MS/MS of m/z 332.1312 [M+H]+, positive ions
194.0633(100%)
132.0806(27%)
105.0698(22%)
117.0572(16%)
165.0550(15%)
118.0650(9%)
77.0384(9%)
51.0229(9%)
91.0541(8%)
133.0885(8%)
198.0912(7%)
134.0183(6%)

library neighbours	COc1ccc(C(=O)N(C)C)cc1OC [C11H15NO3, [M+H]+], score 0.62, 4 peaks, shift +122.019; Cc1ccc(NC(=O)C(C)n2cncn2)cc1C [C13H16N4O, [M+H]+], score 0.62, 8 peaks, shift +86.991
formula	C18H21NO3S
fragments	194.0633 C10H12NOS+, 165.0550 C9H9O3+, 77.0384 C6H5+
diagnostic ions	77.0384 = phenyl
smiles	COc1cccc(C(=O)c2c(N)sc3c2CCC(C)C3)c1OC
instrument	Orbitrap ID-X, MSn scans merged into one pseudo-MS2
collision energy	merged NCE 15/20/40/45/60
